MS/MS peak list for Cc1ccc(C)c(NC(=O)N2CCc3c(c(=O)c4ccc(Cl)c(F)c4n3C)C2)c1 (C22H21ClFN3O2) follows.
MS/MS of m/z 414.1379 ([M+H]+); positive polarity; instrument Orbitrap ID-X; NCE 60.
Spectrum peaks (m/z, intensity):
[56.013]=243 [187.079]=167 [196.033]=141 [210.048]=463 [215.075]=146 [222.048]=189 [224.028]=214 [235.020]=612 [236.028]=453 [238.043]=490 [250.043]=1000 [252.022]=261 [265.054]=364 [266.038]=211 [278.026]=151 [293.049]=634
